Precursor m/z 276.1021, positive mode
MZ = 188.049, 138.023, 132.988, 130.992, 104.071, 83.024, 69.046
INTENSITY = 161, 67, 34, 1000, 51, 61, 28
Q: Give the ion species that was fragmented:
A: [M+H]+
Q: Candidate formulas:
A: C8H11F2N7O2 (+2.2 ppm), C13H16F3NS (-2.7 ppm), C10H17N3O4S (+3.1 ppm), C10H17F4NOS (-6.8 ppm); 31 CHNOPSFCl formulas within 10 ppm
Q: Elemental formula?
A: C10H17N3O4S
Q: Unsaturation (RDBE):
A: 4
Q: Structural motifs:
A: carboxylic acid; sulfonamide; pyrazole
Q: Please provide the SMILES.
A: CC(C(=O)O)N(C)S(=O)(=O)c1cnn(C(C)C)c1
Q: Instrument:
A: Bruker timsTOF Pro 2
Q: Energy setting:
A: 40 eV
Q: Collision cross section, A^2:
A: 160.7
